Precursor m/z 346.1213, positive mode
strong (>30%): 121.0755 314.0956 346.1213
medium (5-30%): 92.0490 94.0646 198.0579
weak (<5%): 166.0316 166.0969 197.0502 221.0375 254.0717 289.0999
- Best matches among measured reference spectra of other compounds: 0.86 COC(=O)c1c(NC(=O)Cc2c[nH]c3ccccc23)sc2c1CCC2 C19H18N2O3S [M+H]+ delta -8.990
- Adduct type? [M+H]+
- Formulas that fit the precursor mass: C12H26Cl2N3O2P (+0.2 ppm), C16H21ClFNO4 (-0.8 ppm), C17H19N3O3S (-2.0 ppm), C17H17ClFN5 (-4.7 ppm), C11H25Cl2N5OS (-4.8 ppm); 39 CHNOPSFCl formulas within 5 ppm
- What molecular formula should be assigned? C17H19N3O3S
- Ion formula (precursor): C17H20N3O3S+
- Determine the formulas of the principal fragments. 314.0956 C16H16N3O2S+; 198.0579 C9H12NO2S+; 121.0755 C7H9N2+
- Which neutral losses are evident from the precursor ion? CH4O (methanol) to 314.0956
- Deduced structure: COC(=O)c1c(NC(=O)CNCc2cccnc2)sc2c1CCC2
- Instrument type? Orbitrap ID-X
- Collision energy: 20% (normalized)
